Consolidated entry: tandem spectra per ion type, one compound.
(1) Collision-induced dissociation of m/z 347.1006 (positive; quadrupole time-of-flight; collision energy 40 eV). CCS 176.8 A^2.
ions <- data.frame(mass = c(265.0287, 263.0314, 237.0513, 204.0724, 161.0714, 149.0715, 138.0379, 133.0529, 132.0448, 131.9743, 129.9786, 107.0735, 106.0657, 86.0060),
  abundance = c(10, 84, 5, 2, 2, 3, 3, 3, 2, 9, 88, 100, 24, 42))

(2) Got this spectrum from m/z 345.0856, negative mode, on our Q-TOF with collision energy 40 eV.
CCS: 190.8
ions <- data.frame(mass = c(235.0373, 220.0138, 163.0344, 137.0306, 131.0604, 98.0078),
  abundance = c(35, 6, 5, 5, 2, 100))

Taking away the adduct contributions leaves 346.0933 from 347.1006 as [M+H]+, 346.0929 from 345.0856 as [M-H]-.
Question: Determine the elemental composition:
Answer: C16H18N4OS2
Question: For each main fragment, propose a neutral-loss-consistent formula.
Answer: from the [M+H]+ precursor, 263.0314 C12H11N2OS2+, 129.9786 C4H4NS2+, 107.0735 C7H9N+, 106.0657 C7H8N+, 86.0060 C3H4NS+
Question: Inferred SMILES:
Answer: Cc1csc(Sc2ccc(NC(=O)NCC(C)C#N)c(C)c2)n1
Question: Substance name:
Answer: 3-(2-cyano-2-methylethyl)-1-{2-methyl-4-[(4-methyl-1,3-thiazol-2-yl)sulfanyl]phenyl}urea
